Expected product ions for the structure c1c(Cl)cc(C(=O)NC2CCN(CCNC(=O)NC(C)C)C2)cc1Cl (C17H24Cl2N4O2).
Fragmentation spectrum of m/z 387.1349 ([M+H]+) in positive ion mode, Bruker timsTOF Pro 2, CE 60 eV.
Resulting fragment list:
strong (>30%): 172.9562 129.1027 96.0810 87.0553
medium (5-30%): 144.9612 139.0873 99.0556 70.0651
weak (<5%): 94.0652 83.0725 81.0572 70.0285 68.0494
Collision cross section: 191.6
